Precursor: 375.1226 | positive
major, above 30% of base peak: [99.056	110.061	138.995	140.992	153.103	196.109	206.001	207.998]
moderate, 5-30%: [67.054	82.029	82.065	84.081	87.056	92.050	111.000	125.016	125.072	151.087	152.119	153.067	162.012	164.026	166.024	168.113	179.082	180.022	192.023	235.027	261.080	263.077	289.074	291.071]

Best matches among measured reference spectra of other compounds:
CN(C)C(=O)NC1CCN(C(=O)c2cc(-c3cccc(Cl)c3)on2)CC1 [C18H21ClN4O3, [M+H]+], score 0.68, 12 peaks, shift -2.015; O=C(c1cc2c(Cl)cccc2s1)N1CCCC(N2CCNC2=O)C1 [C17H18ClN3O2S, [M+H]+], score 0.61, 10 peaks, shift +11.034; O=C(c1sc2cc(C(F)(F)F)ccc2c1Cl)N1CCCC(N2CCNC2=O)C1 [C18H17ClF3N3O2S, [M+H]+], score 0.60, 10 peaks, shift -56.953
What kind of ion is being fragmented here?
[M+H]+
What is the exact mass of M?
374.1146
Suggest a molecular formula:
C18H19ClN4O3
For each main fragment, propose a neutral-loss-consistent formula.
289.074 C15H14ClN2O2+; 261.080 C14H14ClN2O+; 206.001 C10H5ClNO2+; 153.103 C8H13N2O+; 110.061 C6H8NO+; 99.056 C4H7N2O+; 87.056 C3H7N2O+; 82.065 C5H8N+
Mass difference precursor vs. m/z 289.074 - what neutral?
C3H6N2O
Compute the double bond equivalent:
11
Structure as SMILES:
O=C(c1cc(-c2cccc(Cl)c2)on1)N1CCCC(N2CCNC2=O)C1
Give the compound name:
1-{1-[5-(3-chlorophenyl)-1,2-oxazole-3-carbonyl]piperidin-3-yl}imidazolidin-2-one
MS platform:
Bruker timsTOF Pro 2
Which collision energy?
40 eV
Collision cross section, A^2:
190.7
